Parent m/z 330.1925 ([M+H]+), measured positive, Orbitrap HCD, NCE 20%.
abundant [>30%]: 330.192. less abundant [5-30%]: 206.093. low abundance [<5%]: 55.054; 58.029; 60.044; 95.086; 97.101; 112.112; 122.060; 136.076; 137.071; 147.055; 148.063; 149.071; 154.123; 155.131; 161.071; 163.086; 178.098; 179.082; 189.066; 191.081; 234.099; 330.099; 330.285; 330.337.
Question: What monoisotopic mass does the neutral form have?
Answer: 329.1852
Question: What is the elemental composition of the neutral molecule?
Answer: C17H23N5O2
Question: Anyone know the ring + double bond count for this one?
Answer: 9
Question: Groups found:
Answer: amide, methoxy, pyridine
Question: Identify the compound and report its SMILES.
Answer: c1(-c2ccc(OC)nc2)cn(CC(=O)NC2CCCCCC2)nn1
